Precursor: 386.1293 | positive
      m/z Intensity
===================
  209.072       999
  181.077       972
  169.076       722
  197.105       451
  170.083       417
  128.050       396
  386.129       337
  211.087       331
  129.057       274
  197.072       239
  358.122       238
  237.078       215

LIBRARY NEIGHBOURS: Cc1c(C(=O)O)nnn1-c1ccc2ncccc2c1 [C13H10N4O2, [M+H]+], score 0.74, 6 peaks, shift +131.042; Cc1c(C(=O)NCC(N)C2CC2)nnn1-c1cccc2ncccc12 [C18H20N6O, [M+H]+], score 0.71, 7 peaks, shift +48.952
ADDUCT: [M+H]+
FORMULA: C18H19N5O3S
PRECURSOR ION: C18H20N5O3S+
FRAGMENTS: 237.078 C13H9N4O+, 129.057 C9H7N+, 128.050 C9H6N+
RDBE: 12
SMILES: Cc1c(C(=O)N(C)C2CCS(=O)(=O)C2)nnn1-c1cccc2cccnc12
INSTRUMENT: Bruker timsTOF Pro 2
COLLISION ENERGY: stepped 20/40/60 eV
CCS: 184.3
